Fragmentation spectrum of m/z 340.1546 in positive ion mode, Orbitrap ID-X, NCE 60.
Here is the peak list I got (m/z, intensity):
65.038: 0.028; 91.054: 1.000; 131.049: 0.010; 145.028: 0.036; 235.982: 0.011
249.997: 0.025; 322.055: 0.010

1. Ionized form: [M+H]+
2. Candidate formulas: C12H23ClFN5O3 (-0.1 ppm), C20H21NO4 (+0.8 ppm), C17H22FNO5 (-2.6 ppm), C15H21F4NO3 (+4.6 ppm); 21 CHNOPSFCl formulas within 5 ppm
3. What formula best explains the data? C20H21NO4
4. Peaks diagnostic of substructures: 91.054 = benzyl/tropylium
5. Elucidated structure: CCOC(=O)COc1cccc2c1CCN(Cc1ccccc1)C2=O
